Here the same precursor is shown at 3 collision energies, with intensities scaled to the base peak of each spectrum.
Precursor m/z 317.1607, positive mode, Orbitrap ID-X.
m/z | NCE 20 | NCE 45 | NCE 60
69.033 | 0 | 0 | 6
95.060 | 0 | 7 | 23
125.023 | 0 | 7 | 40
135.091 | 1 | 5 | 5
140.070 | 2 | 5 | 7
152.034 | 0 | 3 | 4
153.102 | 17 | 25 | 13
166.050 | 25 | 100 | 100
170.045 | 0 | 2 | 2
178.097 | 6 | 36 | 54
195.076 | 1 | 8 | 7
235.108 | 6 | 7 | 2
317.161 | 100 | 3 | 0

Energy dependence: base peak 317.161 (C16H21N4O3+) at low CE -> 166.050 (C8H8NO3+) at high CE.
{"adduct": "[M+H]+", "fragments": "178.097 C9H12N3O+, 166.050 C8H8NO3+, 153.102 C8H13N2O+, 95.060 C5H7N2+", "formula": "C16H20N4O3", "smiles": "COc1cc(=O)n(C)cc1C(=O)N1CC(Cn2cc(C)cn2)C1"}
